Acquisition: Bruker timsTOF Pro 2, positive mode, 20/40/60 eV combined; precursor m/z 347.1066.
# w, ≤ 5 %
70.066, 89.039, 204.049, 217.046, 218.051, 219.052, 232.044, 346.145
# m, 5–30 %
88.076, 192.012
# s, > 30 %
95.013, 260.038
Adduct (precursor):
[M+H]+
Exact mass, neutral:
346.0987
Any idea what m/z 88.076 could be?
C4H10NO+
Formula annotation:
C17H18N2O4S
How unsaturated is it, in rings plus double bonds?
10
What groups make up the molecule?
amide; alcohol; pyrrolidine; furan; thiophene
Structure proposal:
O=C(Nc1sc2c(c1C(=O)N1CCC(O)C1)CCC2)c1ccco1
Name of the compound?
N-{3-[(3R)-3-hydroxypyrrolidine-1-carbonyl]-4H,5H,6H-cyclopenta[b]thiophen-2-yl}furan-2-carboxamide
